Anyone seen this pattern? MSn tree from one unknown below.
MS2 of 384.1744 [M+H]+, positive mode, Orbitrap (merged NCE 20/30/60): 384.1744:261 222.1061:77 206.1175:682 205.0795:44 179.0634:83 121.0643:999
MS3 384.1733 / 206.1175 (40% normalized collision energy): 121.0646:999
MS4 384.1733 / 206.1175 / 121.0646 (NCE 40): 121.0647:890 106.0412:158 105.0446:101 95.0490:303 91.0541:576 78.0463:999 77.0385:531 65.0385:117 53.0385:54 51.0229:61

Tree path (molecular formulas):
C21H26N3O2S+, minus C9H10N2S gives C12H16NO2+, minus C4H7NO gives C8H9O+
1. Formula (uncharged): C21H25N3O2S
2. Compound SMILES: COc1ccc(CCC(=O)NCCn2nc(C)c(-c3cccs3)c2C)cc1
